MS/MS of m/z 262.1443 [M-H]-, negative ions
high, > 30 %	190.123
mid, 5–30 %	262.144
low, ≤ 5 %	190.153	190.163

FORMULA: C15H21NO3
GROUPS: carboxylic acid, amide, benzene ring
SMILES: C(CN(C(=O)c1ccc(CC)cc1)C(C)C)C(=O)O
INSTRUMENT: Orbitrap ID-X
COLLISION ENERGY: 20% (normalized)
